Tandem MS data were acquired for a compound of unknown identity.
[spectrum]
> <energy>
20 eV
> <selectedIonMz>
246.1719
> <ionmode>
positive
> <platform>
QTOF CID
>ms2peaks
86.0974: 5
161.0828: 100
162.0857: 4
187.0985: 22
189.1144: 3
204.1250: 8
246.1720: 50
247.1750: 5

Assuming [M+H]+, subtracting the adduct gives 246.1719 - 1.0073 = 245.1646 Da for the neutral.
There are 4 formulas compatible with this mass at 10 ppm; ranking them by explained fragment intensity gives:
C13H19N5 +2.4 ppm, 90%
C10H20FN5O -2.3 ppm, 0%
C12H24ClN3 -5.1 ppm, 0%
C12H23NO4 +7.8 ppm, 0%
We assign C13H19N5, which fits the MS/MS peaks best (+2.4 ppm; RDBE = 7).
My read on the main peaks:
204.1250 C10H14N5+, loss of propene (C3H6)
187.0985 C10H11N4+, loss of C3H9N
161.0828 C8H9N4+, loss of C5H11N
86.0974 C5H12N+, loss of C8H8N4
Substructure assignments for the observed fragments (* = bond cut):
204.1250 *N1CCN(c2cc(C#N)nc(C)n2)CC1
187.0985 *CCN(CC*)c1cc(C#N)nc(C)n1
The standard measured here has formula C13H19N5 and structure N#Cc1cc(N2CCN(C(C)C)CC2)nc(C)n1.
